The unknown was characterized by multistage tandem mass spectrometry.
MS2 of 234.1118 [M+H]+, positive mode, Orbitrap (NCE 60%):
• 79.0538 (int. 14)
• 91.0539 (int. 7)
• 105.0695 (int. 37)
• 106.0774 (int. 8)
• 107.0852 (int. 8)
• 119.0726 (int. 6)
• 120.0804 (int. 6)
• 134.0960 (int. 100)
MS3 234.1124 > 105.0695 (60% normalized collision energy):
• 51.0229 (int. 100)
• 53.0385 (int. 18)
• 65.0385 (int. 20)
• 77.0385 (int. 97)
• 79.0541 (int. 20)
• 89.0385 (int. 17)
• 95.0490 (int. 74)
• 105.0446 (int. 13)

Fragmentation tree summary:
C13H16NO3+ -(C5H7NO3)-> C8H9+
{"formula": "C13H15NO3", "smiles": "Cc1cccc(N2CC(C(=O)O)CC2=O)c1C"}
